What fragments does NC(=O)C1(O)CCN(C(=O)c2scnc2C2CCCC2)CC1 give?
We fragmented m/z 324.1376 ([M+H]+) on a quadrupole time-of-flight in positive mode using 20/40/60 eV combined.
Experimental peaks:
77.0392:5 91.0549:9 93.0703:4 98.0605:3[C5H8NO+] 110.0606:3[C6H8NO+] 118.0653:3 119.0498:8 125.0421:3 135.0271:4[C8H7S+] 152.0533:3[C8H10NS+] 162.0379:9[C9H8NS+] 180.0488:21[C9H10NOS+] 190.1234:4 218.1185:3 279.1172:32[C14H19N2O2S+] 324.1386:100[C15H22N3O3S+]
